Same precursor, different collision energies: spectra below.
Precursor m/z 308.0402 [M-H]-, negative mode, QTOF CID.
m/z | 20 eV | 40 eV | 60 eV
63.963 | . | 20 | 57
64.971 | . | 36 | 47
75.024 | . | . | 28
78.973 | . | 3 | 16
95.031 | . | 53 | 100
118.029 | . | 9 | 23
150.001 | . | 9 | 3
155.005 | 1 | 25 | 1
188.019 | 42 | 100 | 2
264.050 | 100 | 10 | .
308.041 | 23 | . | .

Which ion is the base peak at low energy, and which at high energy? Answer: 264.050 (C13H11FNO2S-) and 95.031 (C6H4F-), respectively.
1. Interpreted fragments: 264.050 C13H11FNO2S-, 188.019 C7H7FNO2S-, 155.005 C6H5NO2S-, 95.031 C6H4F-, 78.973 HNO2S-, 75.024 C6H3-, 64.971 HO2S-, 63.963 O2S-
2. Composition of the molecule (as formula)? C14H12FNO4S
3. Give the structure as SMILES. O=C(O)c1cccc(S(=O)(=O)NCc2ccccc2F)c1
4. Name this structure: 3-{[(2-fluorophenyl)methyl]sulfamoyl}benzoic acid
